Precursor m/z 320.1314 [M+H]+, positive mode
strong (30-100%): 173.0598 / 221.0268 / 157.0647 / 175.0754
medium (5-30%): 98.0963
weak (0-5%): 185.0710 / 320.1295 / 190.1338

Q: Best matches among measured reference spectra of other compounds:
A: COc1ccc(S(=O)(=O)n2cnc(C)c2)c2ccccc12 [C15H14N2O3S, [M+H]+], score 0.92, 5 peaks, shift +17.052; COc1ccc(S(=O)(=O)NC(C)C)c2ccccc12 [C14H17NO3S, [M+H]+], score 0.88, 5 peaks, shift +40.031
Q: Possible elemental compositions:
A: C17H21NO3S (-0.3 ppm), C9H23ClFN5O2S (-1.2 ppm), C12H16F3N5O2 (-4.7 ppm); 21 CHNOPSFCl formulas within 5 ppm
Q: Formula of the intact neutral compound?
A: C17H21NO3S
Q: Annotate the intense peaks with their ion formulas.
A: 221.0268 C11H9O3S+, 157.0647 C11H9O+, 98.0963 C6H12N+
Q: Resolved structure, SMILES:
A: COc1ccc(S(=O)(=O)N2CCCC(C)C2)c2ccccc12
Q: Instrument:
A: Orbitrap ID-X
Q: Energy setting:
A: 30% (normalized)
